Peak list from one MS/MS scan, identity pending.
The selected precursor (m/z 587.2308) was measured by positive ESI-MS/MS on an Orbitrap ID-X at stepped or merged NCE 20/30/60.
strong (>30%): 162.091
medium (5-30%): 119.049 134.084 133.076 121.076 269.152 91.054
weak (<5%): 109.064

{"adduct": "[M+H]+", "formula": "C32H34N4O5S", "smiles": "COc1ccc(-c2cccc(C(=O)N(C)C)c2)cc1S(=O)(=O)Nc1cccc(NCCNC(=O)c2cccc(C)c2)c1", "name": "Orexin 2 Receptor Agonist"}
